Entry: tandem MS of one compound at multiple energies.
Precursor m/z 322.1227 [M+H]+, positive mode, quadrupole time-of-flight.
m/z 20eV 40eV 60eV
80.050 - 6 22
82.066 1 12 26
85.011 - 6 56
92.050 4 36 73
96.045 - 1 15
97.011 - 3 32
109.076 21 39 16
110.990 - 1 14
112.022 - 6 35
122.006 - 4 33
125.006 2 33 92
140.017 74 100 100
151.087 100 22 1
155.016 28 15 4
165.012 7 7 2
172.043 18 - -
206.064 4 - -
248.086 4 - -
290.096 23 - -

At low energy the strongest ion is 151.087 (C8H11N2O+), but at high energy 140.017 (C6H6NOS+) outgrows it.
Based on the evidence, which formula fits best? C15H19N3O3S
SMILES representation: COCc1ccsc1C(=O)NC(C)(c1noc(C)n1)C1CC1
Name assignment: N-[1-cyclopropyl-1-(5-methyl-1,2,4-oxadiazol-3-yl)ethyl]-3-(methoxymethyl)thiophene-2-carboxamide
